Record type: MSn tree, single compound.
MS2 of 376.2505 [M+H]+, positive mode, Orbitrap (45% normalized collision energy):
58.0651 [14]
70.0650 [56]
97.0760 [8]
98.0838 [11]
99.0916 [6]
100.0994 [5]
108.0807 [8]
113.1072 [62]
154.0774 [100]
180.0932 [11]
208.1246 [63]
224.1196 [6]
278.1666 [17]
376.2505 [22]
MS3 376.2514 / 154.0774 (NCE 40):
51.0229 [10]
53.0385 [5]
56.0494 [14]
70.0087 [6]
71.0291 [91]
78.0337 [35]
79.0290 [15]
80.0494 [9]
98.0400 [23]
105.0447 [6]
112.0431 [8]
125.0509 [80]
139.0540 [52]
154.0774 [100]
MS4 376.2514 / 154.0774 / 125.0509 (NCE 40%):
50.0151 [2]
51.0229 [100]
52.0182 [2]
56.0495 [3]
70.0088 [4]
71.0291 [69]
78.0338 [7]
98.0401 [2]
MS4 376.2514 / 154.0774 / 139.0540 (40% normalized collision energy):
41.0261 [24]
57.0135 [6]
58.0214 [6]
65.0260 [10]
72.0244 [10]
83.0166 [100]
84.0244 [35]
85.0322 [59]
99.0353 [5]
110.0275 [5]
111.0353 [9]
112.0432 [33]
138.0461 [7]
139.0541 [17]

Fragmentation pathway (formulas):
C20H31FN5O+, minus C13H22N2O gives C7H9FN3+, minus CH3N gives C6H6FN2+
C20H31FN5O+, minus C13H22N2O gives C7H9FN3+, minus CH3 gives C6H6FN3+
formula	C20H30FN5O
smiles	CCc1ncnc(N2CCC(OCC#CCN3CCN(C)CC3)CC2)c1F
